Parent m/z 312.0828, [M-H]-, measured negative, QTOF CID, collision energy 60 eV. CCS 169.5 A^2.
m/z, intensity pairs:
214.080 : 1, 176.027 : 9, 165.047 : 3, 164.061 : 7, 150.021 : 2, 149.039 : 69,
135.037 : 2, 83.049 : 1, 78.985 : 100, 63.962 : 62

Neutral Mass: 313.0896
Precursor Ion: C13H15FN3O3S-
Fragments: 176.027 C8H3FN3O-; 78.985 CH3O2S-; 63.962 O2S-
Formula: C13H16FN3O3S
Rdbe: 7
Groups: amide, sulfone, benzene ring, imidazole, aryl fluoride
Smiles: n1c(NC(=O)C(C)CS(C)(=O)=O)n(C)c2ccc(F)cc12
